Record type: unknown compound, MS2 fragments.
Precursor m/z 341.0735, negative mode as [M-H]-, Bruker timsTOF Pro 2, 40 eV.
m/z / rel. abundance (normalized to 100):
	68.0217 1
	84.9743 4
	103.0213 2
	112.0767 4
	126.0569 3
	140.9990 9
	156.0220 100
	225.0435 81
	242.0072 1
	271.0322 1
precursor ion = C15H18ClN2O3S-
formula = C15H19ClN2O3S
groups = amide; methoxy; thioether; benzene ring; aryl chloride
smiles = CCCC(=O)N1CSCC1C(=O)Nc1cc(OC)ccc1Cl
